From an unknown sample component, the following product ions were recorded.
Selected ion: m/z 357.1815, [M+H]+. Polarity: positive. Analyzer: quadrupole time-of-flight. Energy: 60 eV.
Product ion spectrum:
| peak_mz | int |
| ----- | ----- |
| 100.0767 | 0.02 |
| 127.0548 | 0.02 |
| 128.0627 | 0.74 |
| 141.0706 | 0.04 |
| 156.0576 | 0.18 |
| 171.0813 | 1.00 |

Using [M+H]+, the arithmetic 357.1815 - 1.0073 gives 356.1742 Da for M.
With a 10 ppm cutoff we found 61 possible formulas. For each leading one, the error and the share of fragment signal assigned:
C13H24N8O2S -0.2 ppm, 99%
C20H24N2O4 +1.7 ppm, 99%
C20H24F4O -5.9 ppm, 99%
Fragments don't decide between C20H24N2O4 and C20H24F4O here. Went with C20H24N2O4 (+1.7 ppm, RDBE 10).
Going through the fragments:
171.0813 C12H11O+, loss of C8H14N2O3
156.0576 C11H8O+, loss of C9H17N2O3
141.0706 C11H9+, loss of C9H16N2O4
128.0627 C10H8+, loss of C10H17N2O4
Assign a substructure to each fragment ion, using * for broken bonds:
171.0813 *Cc1ccc2cc(OC)ccc2c1
156.0576 *c1ccc2cc(OC)ccc2c1
141.0706 *Cc1ccc2cc(*)ccc2c1
128.0627 *c1ccc2cc(*)ccc2c1
Assigned: 1-acetyl-3-hydroxy-N-[(6-methoxynaphthalen-2-yl)methyl]piperidine-3-carboxamide / C20H24N2O4 / COc1ccc2cc(CNC(=O)C3(O)CCCN(C(C)=O)C3)ccc2c1
